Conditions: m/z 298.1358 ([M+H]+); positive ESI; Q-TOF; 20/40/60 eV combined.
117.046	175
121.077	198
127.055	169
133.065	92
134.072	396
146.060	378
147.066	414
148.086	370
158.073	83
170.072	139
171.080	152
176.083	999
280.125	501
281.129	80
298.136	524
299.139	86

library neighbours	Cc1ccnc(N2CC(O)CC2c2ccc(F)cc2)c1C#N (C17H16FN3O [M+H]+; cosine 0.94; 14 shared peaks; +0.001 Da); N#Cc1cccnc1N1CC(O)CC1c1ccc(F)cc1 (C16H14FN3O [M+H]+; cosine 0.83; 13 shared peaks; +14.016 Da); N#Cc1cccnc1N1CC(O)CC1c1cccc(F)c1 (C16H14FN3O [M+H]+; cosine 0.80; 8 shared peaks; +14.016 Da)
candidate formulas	C17H16FN3O (+2.6 ppm), C12H16F5N3 (+7.0 ppm), C12H25ClNO3P (+8.3 ppm); 25 CHNOPSFCl formulas within 10 ppm
formula	C17H16FN3O
groups	alcohol; nitrile; benzene ring; pyridine; pyrrolidine; aryl fluoride
smiles	Cc1ccnc(N2CC(O)CC2c2cccc(F)c2)c1C#N
